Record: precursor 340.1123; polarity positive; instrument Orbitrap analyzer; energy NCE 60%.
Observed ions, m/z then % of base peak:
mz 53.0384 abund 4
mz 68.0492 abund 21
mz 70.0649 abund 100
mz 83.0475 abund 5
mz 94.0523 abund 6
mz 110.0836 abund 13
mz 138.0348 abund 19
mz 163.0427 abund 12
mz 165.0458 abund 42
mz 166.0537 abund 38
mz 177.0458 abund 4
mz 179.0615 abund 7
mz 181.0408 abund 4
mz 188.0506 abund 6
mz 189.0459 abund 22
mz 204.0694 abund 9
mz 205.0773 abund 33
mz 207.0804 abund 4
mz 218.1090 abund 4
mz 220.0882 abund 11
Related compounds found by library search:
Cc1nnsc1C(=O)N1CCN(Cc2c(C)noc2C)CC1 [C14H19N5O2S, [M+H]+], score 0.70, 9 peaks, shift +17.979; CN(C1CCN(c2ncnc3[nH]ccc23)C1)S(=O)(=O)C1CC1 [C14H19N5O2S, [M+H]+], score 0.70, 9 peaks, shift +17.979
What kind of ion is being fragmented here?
[M+H]+
Which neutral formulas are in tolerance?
C15H18FN3O3S (-0.8 ppm), C9H17F4N3O6 (-1.0 ppm), C12H22ClF4NOS (+1.0 ppm); 40 CHNOPSFCl formulas within 5 ppm
Formula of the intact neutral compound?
C15H18FN3O3S
Annotated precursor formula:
C15H19FN3O3S+
Major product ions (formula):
205.0773 C11H10FN2O+, 189.0459 C10H6FN2O+, 165.0458 C8H6FN2O+, 70.0649 C4H8N+, 68.0492 C4H6N+
What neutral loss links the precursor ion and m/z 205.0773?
C4H9NO2S
Q: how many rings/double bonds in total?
8
Structure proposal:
CN(C1CCN(c2nc3ccc(F)cc3o2)C1)S(=O)(=O)C1CC1
